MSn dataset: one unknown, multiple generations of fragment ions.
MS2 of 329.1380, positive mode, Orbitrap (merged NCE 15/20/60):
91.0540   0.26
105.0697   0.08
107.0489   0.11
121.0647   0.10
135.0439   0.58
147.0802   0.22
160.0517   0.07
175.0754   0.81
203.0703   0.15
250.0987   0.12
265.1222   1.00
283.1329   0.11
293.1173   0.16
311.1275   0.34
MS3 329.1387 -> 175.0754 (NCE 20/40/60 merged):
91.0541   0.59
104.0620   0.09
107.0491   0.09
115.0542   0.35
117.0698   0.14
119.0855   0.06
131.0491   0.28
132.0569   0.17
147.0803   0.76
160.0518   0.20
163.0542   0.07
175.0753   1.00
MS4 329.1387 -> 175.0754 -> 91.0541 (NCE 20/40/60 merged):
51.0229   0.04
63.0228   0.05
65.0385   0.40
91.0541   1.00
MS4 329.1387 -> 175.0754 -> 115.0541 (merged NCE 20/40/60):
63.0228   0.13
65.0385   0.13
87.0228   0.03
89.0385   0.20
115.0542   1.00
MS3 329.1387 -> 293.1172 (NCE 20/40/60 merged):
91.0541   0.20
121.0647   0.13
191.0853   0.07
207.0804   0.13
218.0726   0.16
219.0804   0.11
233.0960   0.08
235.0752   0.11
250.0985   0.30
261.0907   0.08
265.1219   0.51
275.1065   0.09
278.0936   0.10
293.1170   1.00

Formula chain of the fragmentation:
C19H21O5+ -(C8H10O3)-> C11H11O2+ -(C4H4O2)-> C7H7+
C19H21O5+ -(C8H10O3)-> C11H11O2+ -(C2H4O2)-> C9H7+
C19H21O5+ -(H4O2)-> C19H17O3+
What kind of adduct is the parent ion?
[M+H]+
Q: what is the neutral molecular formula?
C19H20O5
Canonical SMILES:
COc1ccccc1C(=O)C(CCC(=O)O)c1ccccc1OC
What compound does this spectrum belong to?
4,5-bis(2-methoxyphenyl)-5-oxopentanoic acid
